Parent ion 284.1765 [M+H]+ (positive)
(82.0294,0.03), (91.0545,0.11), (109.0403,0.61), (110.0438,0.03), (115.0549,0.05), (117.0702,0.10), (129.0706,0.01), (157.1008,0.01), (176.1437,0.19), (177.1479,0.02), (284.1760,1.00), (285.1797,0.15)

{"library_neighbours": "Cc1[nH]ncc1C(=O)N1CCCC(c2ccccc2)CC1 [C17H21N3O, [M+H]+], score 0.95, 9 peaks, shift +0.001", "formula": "C17H21N3O", "groups": "amide, benzene ring, piperidine, pyrazole", "smiles": "Cc1[nH]ncc1C(=O)N1CCC(c2ccccc2)C(C)C1", "instrument": "Bruker timsTOF Pro 2", "collision_energy": "20/40/60 eV combined", "ccs": "168.3"}
